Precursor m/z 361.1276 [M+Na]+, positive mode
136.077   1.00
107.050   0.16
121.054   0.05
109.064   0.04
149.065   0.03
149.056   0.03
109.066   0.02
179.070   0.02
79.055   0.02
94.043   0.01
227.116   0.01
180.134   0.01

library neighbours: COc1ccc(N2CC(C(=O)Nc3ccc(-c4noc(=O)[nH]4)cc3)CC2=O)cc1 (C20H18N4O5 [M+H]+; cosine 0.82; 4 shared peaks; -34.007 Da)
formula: C18H18N4O3
smiles: n1c(C(NC(=O)Nc2ccccc2)c2ccccc2OC)noc1C
instrument: Bruker timsTOF Pro 2
collision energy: 40 eV
ccs: 185.8
